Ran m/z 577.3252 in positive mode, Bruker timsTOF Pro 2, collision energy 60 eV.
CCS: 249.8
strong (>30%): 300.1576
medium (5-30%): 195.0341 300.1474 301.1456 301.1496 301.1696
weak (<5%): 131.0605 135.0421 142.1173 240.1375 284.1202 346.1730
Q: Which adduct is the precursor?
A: [2M+Na]+
Q: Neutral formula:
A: C16H23NO3
Q: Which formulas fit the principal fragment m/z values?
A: 300.1576 C16H23NNaO3+
Q: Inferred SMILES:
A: CCOCC1CCN(C(=O)c2ccccc2OC)CC1
